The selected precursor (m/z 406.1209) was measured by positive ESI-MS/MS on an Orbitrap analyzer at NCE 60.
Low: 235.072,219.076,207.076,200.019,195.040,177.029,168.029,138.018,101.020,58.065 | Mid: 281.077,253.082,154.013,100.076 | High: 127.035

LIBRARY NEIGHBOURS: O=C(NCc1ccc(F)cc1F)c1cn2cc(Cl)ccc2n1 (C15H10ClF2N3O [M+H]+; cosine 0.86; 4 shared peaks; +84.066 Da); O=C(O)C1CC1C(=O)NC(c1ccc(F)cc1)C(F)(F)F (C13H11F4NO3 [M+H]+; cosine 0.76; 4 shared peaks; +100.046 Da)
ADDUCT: [M+H]+
CANDIDATE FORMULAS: C19H17F2N3O5 (0.0 ppm), C9H21ClF5N7OS (-0.2 ppm), C17H19F4N3O2S (+0.5 ppm), C20H21FNO5P (-1.3 ppm); 89 CHNOPSFCl formulas within 5 ppm
FORMULA: C19H17F2N3O5
CLASS: Pyridinecarboxylic acids and derivatives
SMILES: CC1COC2Cn3cc(C(=O)NCc4ccc(F)cc4F)c(=O)c(O)c3C(=O)N12
NAME: Cabotegravir
